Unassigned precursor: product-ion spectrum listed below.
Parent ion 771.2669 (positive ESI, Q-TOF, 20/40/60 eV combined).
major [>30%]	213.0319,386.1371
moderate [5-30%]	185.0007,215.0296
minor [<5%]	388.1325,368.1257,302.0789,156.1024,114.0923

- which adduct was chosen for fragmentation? [2M+H]+
- Monoisotopic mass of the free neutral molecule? 385.1292
- Deduce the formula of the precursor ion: C36H49Cl2N2O12+
- Based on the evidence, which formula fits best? C18H24ClNO6
- Known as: 3-[1-(3-chloro-4-ethoxy-5-methoxyphenyl)-N-(oxan-4-yl)formamido]propanoic acid
- Assigned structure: C(=O)(c1cc(Cl)c(OCC)c(OC)c1)N(CCC(=O)O)C1CCOCC1
